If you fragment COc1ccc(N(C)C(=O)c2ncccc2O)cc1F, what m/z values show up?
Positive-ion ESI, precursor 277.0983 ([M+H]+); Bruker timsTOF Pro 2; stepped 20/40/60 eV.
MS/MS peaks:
strong (>30%): 94.030 122.025 126.036 141.060 [C7H8FNO+] 156.083 [C8H11FNO+] 277.099 [C14H14FN2O3+]
medium (5-30%): 140.051 [C7H7FNO+]
weak (<5%): 98.041 112.040
CCS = 156.6
